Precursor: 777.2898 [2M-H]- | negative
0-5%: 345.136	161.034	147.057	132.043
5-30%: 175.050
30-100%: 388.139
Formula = C21H19N5O3
Fragments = 175.050 C9H7N2O2-
Rdbe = 15
Smiles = O=C(Cn1c(=O)[nH]c(=O)c2ccccc21)NCc1ccc(Cn2ccnc2)cc1
Instrument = Bruker timsTOF Pro 2
Collision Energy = 20/40/60 eV combined
Ccs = 263.9
